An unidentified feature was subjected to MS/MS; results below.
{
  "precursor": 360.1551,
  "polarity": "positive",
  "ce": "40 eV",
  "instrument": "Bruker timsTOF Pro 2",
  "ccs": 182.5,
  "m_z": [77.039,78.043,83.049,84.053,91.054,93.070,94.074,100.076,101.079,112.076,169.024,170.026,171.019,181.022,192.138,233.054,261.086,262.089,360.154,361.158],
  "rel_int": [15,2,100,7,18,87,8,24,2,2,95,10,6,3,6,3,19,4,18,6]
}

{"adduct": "[M+H]+", "formula": "C19H22FN3OS", "rdbe": "10", "smiles": "CC1(C(=O)NCC23CCC(CC2)N3c2nc3cccc(F)c3s2)CC1"}
